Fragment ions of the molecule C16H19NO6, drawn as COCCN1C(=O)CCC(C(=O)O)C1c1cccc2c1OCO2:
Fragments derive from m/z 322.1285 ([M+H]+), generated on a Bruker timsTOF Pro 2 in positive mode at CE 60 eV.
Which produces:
strong (>30%): 103.055 [C8H7+] 115.055 [C9H7+] 131.050 [C9H7O+] 159.045 [C10H7O2+] 187.040 [C11H7O3+]
medium (5-30%): 77.040 [C6H5+] 91.056 [C7H7+] 101.040 [C8H5+] 117.071 [C9H9+] 129.035 [C9H5O+] 143.050 [C10H7O+] 145.029 [C9H5O2+] 157.029 [C10H5O2+] 172.077 [C11H10NO+] 175.040 [C10H7O3+]
weak (<5%): 201.055 [C12H9O3+]
Ion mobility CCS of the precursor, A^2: 167.5
